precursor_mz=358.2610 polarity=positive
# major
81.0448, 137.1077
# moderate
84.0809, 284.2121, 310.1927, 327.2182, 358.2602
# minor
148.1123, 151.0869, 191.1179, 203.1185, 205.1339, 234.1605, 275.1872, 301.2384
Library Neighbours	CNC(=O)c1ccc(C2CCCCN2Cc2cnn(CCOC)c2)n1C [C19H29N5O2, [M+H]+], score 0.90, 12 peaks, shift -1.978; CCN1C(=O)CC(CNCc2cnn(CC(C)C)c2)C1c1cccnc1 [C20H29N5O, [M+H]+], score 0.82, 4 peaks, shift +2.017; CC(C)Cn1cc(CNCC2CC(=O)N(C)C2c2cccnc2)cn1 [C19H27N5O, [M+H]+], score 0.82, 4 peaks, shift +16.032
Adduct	[M+H]+
Formula	C20H31N5O
Fragments	327.2182 C19H27N4O+; 310.1927 C19H24N3O+; 137.1077 C8H13N2+; 84.0809 C5H10N+; 81.0448 C4H5N2+
Smiles	CNC(=O)c1ccc(C2CCCCN2Cc2cnn(CC(C)C)c2)n1C
Instrument	Bruker timsTOF Pro 2
Collision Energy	20/40/60 eV combined
Ccs	195.0
